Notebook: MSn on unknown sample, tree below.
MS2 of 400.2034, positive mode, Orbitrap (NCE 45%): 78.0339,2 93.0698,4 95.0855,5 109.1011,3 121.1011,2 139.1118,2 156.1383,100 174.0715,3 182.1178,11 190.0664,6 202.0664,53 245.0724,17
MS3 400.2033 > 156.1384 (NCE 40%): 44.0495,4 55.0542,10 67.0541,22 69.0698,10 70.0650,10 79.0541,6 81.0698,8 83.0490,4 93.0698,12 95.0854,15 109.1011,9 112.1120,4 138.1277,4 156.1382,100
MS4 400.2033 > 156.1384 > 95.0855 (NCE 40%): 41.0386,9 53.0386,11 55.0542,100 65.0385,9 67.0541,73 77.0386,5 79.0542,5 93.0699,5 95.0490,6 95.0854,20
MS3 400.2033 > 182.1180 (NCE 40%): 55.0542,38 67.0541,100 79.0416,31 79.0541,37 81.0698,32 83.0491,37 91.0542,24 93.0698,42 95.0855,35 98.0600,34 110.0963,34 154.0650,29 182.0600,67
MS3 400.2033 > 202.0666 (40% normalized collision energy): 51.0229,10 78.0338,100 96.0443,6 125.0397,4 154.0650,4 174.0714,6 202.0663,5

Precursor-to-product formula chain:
C22H27FN3O3+ -(C13H9FN2O2)-> C9H18NO+ -(C2H7NO)-> C7H11+
C22H27FN3O3+ -(C12H11FN2O)-> C10H16NO2+
C22H27FN3O3+ -(C10H18N2O2)-> C12H9FNO+
Which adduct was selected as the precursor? [M+H]+. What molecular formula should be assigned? C22H26FN3O3. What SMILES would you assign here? C1(C2CCN(C(=O)NCc3ccc(Oc4cccnc4)c(F)c3)C2)CCOCC1.
